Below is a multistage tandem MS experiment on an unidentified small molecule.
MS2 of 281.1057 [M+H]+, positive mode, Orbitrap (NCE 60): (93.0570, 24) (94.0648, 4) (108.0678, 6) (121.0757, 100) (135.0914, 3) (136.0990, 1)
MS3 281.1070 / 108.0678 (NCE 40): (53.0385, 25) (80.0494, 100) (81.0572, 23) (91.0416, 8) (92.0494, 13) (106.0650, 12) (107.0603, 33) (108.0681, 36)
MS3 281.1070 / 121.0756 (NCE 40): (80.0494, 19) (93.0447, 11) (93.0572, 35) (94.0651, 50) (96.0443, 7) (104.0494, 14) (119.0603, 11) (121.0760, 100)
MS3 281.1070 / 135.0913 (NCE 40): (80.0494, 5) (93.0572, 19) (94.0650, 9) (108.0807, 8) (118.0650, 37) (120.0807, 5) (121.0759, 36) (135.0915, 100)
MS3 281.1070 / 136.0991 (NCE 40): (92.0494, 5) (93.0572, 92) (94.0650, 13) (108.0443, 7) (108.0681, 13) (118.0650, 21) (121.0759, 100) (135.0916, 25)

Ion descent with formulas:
C12H17N4O2S+, minus C6H9N2O2S gives C6H8N2+
C12H17N4O2S+, minus C5H8N2O2S gives C7H9N2+
C12H17N4O2S+, minus C4H6N2O2S gives C8H11N2+
C12H17N4O2S+, minus C4H5N2O2S gives C8H12N2+
- Formula: C12H16N4O2S
- Identify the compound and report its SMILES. CCN(c1cccnc1C)S(=O)(=O)c1ccnn1C
